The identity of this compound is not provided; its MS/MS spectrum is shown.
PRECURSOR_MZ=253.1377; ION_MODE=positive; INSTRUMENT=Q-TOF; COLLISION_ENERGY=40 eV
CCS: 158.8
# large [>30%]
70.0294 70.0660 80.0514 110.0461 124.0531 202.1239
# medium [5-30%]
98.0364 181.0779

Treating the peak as [M+H-H2O]+ leaves a neutral of 253.1377 + 17.0033 = 270.1410 Da.
Accurate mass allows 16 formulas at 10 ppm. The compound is C13H22N2O2S (+2.9 ppm, 4 rings plus double bonds).
Interpreting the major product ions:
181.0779 C9H13N2S+, loss of C4H8O
70.0660 C4H8N+, loss of C9H13NOS
Fragment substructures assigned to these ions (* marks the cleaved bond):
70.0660 *NC(*)C(C)C
Matched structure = 5-({[(3S)-2-hydroxy-2,4-dimethylpentan-3-yl]amino}methyl)thiophene-3-carboxamide, C13H22N2O2S, CC(C)C(NCc1cc(C(N)=O)cs1)C(C)(C)O
